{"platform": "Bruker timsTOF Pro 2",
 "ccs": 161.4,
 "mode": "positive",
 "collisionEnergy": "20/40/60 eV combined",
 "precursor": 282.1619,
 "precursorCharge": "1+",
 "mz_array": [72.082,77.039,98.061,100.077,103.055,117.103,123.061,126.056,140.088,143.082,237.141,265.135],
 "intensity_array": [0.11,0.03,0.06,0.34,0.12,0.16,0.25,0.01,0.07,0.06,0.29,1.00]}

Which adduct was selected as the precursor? [M+H]+. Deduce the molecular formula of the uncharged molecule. C14H20FN3O2. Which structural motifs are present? amide; urea; benzene ring; aryl fluoride. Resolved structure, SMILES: c1(F)ccc(CCNC(=O)NCC(C)(C)C(N)=O)cc1.
